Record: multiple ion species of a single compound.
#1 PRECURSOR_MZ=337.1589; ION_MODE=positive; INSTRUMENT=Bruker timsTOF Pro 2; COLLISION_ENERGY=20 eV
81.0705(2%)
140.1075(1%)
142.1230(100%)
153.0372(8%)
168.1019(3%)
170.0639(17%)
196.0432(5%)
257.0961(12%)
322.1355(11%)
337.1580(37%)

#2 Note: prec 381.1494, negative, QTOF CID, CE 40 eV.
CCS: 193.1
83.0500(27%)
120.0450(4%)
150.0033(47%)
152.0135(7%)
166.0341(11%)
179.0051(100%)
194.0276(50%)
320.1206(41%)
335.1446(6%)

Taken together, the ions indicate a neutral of 336.1516 from 337.1589 as [M+H]+, 336.1512 from 381.1494 as [M+HCOO]-.
1. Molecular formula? C17H24N2O3S
2. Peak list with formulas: from the [M+H]+ precursor, 322.1355 C16H22N2O3S+; 257.0961 C11H17N2O3S+; 170.0639 C8H12NOS+; 153.0372 C8H9OS+; 142.1230 C8H16NO+
3. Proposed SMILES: CS(=O)c1ccc(CNC(=O)N2CCOC3(CCCC3)C2)cc1
